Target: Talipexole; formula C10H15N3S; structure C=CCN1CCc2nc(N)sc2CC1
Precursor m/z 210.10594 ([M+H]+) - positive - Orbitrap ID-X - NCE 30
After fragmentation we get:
Large (over 30%): 84.08066 [C5H10N+] 210.10584 [C10H16N3S+]. Medium (5 to 30%): 70.06501 [C4H8N+] 127.03233 [C5H7N2S+] 134.09632 139.03239 [C6H7N2S+] 141.04799 [C6H9N2S+] 142.05585 [C6H10N2S+] 153.04799 [C7H9N2S+] 168.05890 [C7H10N3S+] 168.08417 169.06673 [C7H11N3S+].
